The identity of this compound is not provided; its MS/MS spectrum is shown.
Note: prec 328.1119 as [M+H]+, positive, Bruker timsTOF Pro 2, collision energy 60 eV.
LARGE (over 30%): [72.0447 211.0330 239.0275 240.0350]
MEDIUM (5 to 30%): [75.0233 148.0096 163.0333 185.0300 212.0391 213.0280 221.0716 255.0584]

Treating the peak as [M+H]+ leaves a neutral of 328.1119 - 1.0073 = 327.1046 Da.
formula_candidates=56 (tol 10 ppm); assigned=C17H17N3O2S; error=+1.5 ppm; rdbe=11
Assign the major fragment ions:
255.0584 C14H11N2OS+, loss of C3H7NO
240.0350 C13H8N2OS+, loss of C4H10NO
239.0275 C13H7N2OS+, loss of C4H11NO
212.0391 C12H8N2S+, loss of C5H10NO2
211.0330 C12H7N2S+, loss of C5H11NO2
163.0333 C8H7N2S+, loss of C9H11NO2
148.0096 C7H4N2S+, loss of C10H14NO2
75.0233 C6H3+, loss of C11H15N3O2S
72.0447 C3H6NO+, loss of C14H12N2OS
Which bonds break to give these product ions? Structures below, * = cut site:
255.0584 *c1cccc(Oc2ncnc3sc(CC)cc23)c1
240.0350 *Cc1cc2c(Oc3cccc(*)c3)ncnc2s1
239.0275 *Cc1cc2c(Oc3cccc(*)c3)ncnc2s1
163.0333 *c1ncnc2sc(CC)cc12
Answer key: 3-({6-ethylthieno[2,3-d]pyrimidin-4-yl}oxy)-N,N-dimethylbenzamide (C17H17N3O2S); SMILES CCc1cc2c(Oc3cccc(C(=O)N(C)C)c3)ncnc2s1
